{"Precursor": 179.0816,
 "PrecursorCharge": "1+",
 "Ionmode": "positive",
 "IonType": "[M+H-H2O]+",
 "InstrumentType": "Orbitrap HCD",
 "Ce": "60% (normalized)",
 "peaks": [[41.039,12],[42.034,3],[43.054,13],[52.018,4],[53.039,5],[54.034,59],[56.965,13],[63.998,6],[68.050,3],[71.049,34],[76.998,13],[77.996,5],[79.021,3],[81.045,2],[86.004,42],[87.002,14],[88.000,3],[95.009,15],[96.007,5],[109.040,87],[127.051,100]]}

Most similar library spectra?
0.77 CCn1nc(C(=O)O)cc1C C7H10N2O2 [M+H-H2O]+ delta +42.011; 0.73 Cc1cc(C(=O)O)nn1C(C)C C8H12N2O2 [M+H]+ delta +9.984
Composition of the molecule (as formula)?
C9H12N2O3
Predicted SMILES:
Cn1nc(C(=O)O)cc1C1CCCO1
